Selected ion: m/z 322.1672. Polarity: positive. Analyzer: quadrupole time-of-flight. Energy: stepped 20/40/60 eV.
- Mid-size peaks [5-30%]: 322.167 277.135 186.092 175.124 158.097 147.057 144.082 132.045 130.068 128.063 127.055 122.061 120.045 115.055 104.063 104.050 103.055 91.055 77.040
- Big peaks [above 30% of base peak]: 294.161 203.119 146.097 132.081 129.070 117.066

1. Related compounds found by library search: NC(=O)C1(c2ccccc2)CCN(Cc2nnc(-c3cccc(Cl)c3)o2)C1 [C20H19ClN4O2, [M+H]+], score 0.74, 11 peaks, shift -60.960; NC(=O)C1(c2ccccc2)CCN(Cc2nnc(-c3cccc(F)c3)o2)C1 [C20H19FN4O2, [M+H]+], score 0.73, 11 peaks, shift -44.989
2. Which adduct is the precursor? [M+H]+
3. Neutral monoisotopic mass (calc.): 321.1590
4. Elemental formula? C18H19N5O
5. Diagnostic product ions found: 91.055 = benzyl/tropylium
6. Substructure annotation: amide; primary amine; benzene ring; pyrrolidine
7. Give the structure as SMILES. NC1CN(C(=O)Cn2nnc3ccccc32)CC1c1ccccc1
